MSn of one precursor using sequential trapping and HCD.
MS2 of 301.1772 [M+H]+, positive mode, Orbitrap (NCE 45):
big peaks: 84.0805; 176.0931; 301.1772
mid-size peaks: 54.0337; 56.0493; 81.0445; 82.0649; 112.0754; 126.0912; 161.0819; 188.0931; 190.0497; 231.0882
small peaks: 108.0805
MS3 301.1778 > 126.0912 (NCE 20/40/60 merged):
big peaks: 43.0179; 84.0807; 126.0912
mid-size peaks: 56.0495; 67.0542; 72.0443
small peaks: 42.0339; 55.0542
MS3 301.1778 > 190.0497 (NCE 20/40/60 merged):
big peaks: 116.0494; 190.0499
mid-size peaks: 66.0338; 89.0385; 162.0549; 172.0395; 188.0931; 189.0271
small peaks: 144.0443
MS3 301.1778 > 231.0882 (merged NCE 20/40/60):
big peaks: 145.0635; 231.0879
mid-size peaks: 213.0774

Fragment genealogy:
C15H21N6O+ -(C8H9N5)-> C7H12NO+
formula: C15H20N6O
smiles: CC(=O)N1CCC(Nc2ccc3nnc(C4CC4)n3n2)CC1
